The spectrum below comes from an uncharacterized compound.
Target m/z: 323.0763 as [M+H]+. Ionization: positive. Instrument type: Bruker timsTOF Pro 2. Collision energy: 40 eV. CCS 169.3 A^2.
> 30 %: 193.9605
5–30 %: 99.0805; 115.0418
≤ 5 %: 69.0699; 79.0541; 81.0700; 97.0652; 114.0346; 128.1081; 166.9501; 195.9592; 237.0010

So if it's [M+H]+, the molecule itself is 323.0763 - 1.0073 = 322.0690 Da.
Elemental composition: C15H19BrN2O, +2.9 ppm, RDBE 7.
Assigned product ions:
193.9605 C8H5BrN+, loss of C7H15NO
115.0418 C8H5N+, loss of C7H15BrNO
99.0805 C6H11O+, loss of C9H9BrN2
81.0700 C6H9+, loss of C9H11BrN2O
Matched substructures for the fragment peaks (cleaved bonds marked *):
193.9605 *Cc1ccc(C#N)cc1Br
115.0418 *Cc1ccc(C#N)cc1*
99.0805 *CC1CCOCC1
Solution: 3-bromo-4-({methyl[(oxan-4-yl)methyl]amino}methyl)benzonitrile (C15H19BrN2O), SMILES CN(Cc1ccc(C#N)cc1Br)CC1CCOCC1.
